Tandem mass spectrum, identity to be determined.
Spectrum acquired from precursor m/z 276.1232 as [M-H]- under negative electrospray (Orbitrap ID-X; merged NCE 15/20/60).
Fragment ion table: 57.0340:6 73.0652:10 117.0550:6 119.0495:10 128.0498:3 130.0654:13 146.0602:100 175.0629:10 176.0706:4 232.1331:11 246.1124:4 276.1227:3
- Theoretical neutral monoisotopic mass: 277.1314
- Which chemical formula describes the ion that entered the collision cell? C15H18NO4-
- Base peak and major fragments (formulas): 232.1331 C14H18NO2-, 146.0602 C9H8NO-, 130.0654 C9H8N-
- Which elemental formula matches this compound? C15H19NO4
- In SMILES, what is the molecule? CC(C)(C)OC(=O)N1CCc2ccccc2C1C(=O)O
